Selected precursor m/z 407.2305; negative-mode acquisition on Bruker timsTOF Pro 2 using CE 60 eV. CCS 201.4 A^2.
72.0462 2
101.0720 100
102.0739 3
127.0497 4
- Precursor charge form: [M+HCOO]-
- Which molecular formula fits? C19H30N4O3
- Give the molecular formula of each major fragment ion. 127.0497 C5H7N2O2-, 101.0720 C4H9N2O-
- What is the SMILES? CCNC(=O)CNC(=O)NC(CC)C1CN(Cc2ccccc2)CCO1
